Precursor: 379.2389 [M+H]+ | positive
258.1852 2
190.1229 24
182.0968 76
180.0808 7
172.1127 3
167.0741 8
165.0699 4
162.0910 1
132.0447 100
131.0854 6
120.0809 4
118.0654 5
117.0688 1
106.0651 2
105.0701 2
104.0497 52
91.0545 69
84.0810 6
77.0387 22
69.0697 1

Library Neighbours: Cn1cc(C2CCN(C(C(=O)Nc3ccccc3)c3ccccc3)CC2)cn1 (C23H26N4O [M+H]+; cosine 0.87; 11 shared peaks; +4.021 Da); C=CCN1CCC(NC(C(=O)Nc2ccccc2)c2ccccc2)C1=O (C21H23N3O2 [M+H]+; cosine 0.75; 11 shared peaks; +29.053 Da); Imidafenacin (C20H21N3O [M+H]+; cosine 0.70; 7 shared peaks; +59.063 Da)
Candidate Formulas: C17H30N8S (+0.6 ppm), C24H30N2O2 (+2.4 ppm), C14H28F2N8O2 (+3.4 ppm), C14H34N8S2 (-8.4 ppm); 36 CHNOPSFCl formulas within 10 ppm
Formula: C24H30N2O2
Fragments: 182.0968 C13H12N+; 132.0447 C8H6NO+; 91.0545 C7H7+
Groups: amide, tertiary amine, benzene ring, piperidine
Smiles: O=C(Nc1ccccc1)C(c1ccccc1)N1CCC(OC2CCCC2)CC1
Name: 2-[4-(cyclopentyloxy)piperidin-1-yl]-N,2-diphenylacetamide
Instrument: Bruker timsTOF Pro 2
Collision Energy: 60 eV
Ccs: 202.6
